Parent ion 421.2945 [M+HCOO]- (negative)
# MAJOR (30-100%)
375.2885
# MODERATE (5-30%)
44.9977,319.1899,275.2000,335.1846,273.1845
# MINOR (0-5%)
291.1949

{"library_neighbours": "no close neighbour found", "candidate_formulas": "C17H37FN6O2 (+0.3 ppm), C22H39F3O (+2.6 ppm), C20H36N6O (+3.3 ppm), C24H40O3 (-3.8 ppm), C20H44N2S2 (+4.5 ppm); 8 CHNOPSFCl formulas within 5 ppm", "formula": "C24H40O3", "precursor_ion": "C25H41O5-", "fragments": "375.2885 C24H39O3-, 275.2000 C18H27O2-, 44.9977 CHO2-", "class": "Steroids and steroid derivatives / Bile acids, alcohols and derivatives", "smiles": "CC(CCC(=O)O)C1CCC2C3CCC4CC(O)CCC4(C)C3CCC12C", "name": "Lithocholic acid", "main_genus": "Homo", "instrument": "Orbitrap ID-X", "collision_energy": "20% (normalized)"}
